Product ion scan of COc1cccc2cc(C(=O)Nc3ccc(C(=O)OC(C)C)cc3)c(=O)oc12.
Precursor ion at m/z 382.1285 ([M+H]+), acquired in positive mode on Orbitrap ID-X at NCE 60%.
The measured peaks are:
107.049 999
116.050 133
134.061 171
135.044 29
135.081 231
144.045 287
149.024 71
162.056 59
174.056 171
220.062 39
